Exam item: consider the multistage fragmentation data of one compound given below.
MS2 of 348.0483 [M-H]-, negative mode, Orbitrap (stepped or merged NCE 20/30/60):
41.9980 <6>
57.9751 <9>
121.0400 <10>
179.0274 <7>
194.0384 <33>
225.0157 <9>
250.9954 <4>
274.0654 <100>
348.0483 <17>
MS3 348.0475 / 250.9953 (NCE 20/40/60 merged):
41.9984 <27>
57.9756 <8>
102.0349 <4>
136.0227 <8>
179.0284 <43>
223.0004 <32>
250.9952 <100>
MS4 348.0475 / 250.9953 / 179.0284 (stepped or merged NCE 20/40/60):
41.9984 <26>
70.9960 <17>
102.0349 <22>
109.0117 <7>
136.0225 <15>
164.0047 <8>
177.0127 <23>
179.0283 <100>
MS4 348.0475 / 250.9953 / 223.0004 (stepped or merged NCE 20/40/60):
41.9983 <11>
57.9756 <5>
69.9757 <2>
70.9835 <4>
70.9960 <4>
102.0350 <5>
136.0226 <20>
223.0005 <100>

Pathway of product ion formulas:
C15H14N3O3S2-, minus C5H7NO gives C10H7N2O2S2-, minus C2OS gives C8H7N2OS-
C15H14N3O3S2-, minus C5H7NO gives C10H7N2O2S2-, minus CO gives C9H7N2OS2-
Molecular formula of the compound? C15H15N3O3S2. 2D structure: Cc1sc2nc(SCC(=O)NCc3ccco3)[nH]c(=O)c2c1C. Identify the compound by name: 2-[(5,6-dimethyl-4-oxo-3,4-dihydrothieno[2,3-d]pyrimidin-2-yl)sulfanyl]-N-(2-furylmethyl)acetamide.
